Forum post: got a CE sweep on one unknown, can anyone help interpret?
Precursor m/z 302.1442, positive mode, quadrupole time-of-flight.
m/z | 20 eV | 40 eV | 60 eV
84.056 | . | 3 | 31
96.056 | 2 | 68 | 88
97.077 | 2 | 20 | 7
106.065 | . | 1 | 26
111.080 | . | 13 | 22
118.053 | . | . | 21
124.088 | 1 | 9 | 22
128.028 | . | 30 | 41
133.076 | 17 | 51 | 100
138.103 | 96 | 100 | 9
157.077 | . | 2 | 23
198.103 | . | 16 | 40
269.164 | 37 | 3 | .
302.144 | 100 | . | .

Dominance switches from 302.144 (C15H20N5S+) to 133.076 (C8H9N2+) across the collision energy range.
Q: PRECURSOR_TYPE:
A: [M+H]+
Q: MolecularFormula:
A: C15H19N5S
Q: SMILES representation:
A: c1c(C)ccc2[nH]c(SCc3nnc(C)n3CCC)nc12
Q: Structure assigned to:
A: 5-methyl-2-{[(5-methyl-4-propyl-4H-1,2,4-triazol-3-yl)methyl]sulfanyl}-1H-1,3-benzodiazole
